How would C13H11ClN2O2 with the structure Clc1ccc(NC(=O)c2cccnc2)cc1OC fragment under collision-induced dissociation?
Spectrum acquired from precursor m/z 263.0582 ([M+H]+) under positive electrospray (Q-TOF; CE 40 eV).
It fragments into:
# M/Z,norm. int.,Ion
106.029,100,C6H4NO+
78.034,45,C5H4N+
79.042,30,C5H5N+
80.050,23,C5H6N+
219.033,19,C11H8ClN2O+
185.071,17,C11H9N2O+
220.040,12,C11H9ClN2O+
247.028,9,C12H8ClN2O2+
